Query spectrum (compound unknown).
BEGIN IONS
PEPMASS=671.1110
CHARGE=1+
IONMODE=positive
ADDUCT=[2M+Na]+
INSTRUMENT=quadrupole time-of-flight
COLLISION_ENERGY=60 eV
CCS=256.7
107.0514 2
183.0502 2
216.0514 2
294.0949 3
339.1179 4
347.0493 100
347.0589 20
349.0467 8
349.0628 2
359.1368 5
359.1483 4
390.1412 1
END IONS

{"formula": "C14H16N2O3S2", "rdbe": "8", "groups": "amide, sulfonamide, benzene ring, pyrrolidine, thiophene", "smiles": "O=C(CNS(=O)(=O)c1cc2ccccc2s1)N1CCCC1"}
